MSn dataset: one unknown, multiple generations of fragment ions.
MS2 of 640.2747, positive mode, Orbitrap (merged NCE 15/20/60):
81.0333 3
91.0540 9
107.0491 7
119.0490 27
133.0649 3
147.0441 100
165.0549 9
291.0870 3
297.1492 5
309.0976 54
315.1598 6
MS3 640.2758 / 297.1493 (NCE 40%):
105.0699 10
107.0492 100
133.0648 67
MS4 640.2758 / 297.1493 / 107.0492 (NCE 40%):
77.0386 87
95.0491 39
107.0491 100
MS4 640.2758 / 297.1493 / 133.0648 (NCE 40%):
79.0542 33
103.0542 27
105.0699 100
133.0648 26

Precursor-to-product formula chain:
C34H42NO11+, minus C15H21NO8 gives C19H21O3+, minus C12H14O2 gives C7H7O+
C34H42NO11+, minus C15H21NO8 gives C19H21O3+, minus C10H12O2 gives C9H9O+
Q: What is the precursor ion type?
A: [M+NH4]+
Q: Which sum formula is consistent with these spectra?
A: C34H38O11
Q: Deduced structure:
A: O=C(CCc1ccc(O)cc1)CC(CCc1ccc(O)cc1)OC1OC(COC(=O)C=Cc2ccc(O)cc2)C(O)C(O)C1O
